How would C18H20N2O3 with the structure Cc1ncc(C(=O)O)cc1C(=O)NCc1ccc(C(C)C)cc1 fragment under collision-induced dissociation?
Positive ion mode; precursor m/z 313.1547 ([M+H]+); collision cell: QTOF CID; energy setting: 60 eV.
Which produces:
105.0701 (rel. int. 1.00); 117.0701 (rel. int. 0.51); 91.0545 (rel. int. 0.43); 136.0395 (rel. int. 0.33); 108.0448 (rel. int. 0.29); 118.0774 (rel. int. 0.29); 80.0495 (rel. int. 0.26); 79.0541 (rel. int. 0.19); 77.0385 (rel. int. 0.16); 133.1014 (rel. int. 0.16); 115.0545 (rel. int. 0.16); 103.0543 (rel. int. 0.15); 92.0494 (rel. int. 0.12); 118.0290 (rel. int. 0.08); 131.0861 (rel. int. 0.08)
